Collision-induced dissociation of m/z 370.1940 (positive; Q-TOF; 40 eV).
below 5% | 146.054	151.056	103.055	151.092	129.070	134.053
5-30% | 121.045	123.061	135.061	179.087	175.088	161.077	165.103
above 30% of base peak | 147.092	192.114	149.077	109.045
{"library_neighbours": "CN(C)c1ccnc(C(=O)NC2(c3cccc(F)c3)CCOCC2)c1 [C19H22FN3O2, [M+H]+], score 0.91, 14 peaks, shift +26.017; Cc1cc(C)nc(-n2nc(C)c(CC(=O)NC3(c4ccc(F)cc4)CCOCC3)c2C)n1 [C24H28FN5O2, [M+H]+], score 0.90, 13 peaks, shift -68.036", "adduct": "[M+H]+", "neutral_mass": "369.1853", "formula": "C21H24FN3O2", "fragments": "192.114 C10H14N3O+; 149.077 C10H10F+; 147.092 C9H11N2+", "rdbe": "11", "smiles": "c1cnc(C(=O)NC2(c3ccc(F)cc3)CCOCC2)cc1N1CCCC1"}
